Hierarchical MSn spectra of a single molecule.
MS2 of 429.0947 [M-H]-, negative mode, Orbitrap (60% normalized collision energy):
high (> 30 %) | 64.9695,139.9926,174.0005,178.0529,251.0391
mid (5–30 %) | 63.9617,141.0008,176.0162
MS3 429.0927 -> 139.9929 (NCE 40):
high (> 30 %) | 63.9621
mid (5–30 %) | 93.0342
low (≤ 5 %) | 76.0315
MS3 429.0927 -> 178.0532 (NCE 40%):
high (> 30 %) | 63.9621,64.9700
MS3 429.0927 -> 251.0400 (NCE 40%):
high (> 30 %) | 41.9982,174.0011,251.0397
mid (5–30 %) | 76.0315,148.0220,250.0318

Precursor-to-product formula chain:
C21H21N2O4S2- -(C15H17N2O2S)-> C6H4O2S-
C21H21N2O4S2- -(C15H9NOS)-> C6H12NO3S-
C21H21N2O4S2- -(C9H10N2S)-> C12H11O4S-
FORMULA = C21H22N2O4S2
SMILES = N(C)(CC1CCCO1)S(=O)(=O)c1ccc(C(=O)Nc2ccc3sccc3c2)cc1
